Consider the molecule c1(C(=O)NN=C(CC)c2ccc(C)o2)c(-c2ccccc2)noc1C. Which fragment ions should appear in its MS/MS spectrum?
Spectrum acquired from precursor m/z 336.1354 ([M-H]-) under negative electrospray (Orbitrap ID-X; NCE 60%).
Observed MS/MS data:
strong (>30%): 41.9980 [CNO-] 82.0295 [C4H4NO-] 109.0764 [C6H9N2-] 151.0871 [C8H11N2O-] 199.0505 [C11H7N2O2-]
